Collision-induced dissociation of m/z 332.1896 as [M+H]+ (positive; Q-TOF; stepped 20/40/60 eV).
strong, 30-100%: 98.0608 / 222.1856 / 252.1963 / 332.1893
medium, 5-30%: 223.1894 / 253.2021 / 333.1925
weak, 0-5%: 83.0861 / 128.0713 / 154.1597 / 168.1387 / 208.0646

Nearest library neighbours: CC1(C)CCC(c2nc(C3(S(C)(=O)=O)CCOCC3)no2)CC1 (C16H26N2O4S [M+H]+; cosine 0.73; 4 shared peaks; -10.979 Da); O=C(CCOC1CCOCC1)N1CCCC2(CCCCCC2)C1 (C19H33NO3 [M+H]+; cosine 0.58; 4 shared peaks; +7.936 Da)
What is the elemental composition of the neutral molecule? C16H29NO4S
Main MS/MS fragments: 252.1963 C15H26NO2+; 222.1856 C14H24NO+; 98.0608 C5H8NO+
Which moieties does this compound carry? amide, sulfone
Predicted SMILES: CS(=O)(=O)C1(C(=O)NCC2(C)CCCCCC2)CCOCC1
